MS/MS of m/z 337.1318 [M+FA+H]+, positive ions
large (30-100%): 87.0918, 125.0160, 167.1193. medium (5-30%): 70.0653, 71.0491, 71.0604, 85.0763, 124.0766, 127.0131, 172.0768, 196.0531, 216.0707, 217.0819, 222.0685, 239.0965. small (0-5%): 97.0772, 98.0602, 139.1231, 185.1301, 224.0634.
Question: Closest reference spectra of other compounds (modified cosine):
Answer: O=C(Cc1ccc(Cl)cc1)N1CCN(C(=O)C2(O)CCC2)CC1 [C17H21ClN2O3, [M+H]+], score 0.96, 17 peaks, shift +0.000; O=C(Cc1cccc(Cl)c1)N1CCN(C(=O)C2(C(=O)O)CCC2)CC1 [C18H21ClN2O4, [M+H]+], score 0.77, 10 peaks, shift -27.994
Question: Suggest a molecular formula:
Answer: C14H18N4OS
Question: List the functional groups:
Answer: amide; tertiary amine; piperazine; thiophene; imidazole
Question: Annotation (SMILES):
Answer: CN1CCN(C(=O)c2cccs2)CC1c1nccn1C
Question: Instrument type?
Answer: Bruker timsTOF Pro 2
Question: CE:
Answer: 40 eV
Question: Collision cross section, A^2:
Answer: 182.3
